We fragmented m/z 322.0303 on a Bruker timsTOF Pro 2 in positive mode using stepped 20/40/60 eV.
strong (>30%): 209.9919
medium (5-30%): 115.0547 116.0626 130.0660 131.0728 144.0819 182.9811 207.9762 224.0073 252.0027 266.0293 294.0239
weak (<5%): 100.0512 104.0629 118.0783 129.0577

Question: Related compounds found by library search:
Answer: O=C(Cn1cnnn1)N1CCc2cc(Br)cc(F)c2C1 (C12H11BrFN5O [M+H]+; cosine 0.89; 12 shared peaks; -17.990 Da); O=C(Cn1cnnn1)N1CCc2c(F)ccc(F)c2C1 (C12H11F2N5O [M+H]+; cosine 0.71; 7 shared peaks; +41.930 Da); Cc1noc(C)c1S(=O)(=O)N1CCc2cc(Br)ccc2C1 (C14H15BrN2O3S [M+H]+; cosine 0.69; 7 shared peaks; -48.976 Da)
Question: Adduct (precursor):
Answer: [M+H]+
Question: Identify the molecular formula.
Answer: C12H12BrN5O
Question: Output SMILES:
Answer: O=C(Cn1cnnn1)N1CCc2cccc(Br)c2C1
